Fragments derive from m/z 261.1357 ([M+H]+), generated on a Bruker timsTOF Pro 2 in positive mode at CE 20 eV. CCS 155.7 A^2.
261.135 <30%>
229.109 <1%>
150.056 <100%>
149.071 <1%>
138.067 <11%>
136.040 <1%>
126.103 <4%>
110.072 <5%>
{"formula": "C13H16N4O2", "smiles": "COc1nc(C)ccc1C(=O)N(C)c1ccn(C)n1"}
